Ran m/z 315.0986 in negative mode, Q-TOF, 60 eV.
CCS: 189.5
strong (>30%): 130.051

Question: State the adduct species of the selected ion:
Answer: [M-H]-
Question: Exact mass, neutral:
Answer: 316.1059
Question: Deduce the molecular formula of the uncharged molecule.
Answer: C16H16N2O5
Question: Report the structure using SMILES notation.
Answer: O=C(O)C1CN(C(=O)Cc2coc(-c3ccccc3)n2)CCO1
Question: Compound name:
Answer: 4-[2-(2-phenyl-1,3-oxazol-4-yl)acetyl]morpholine-2-carboxylic acid
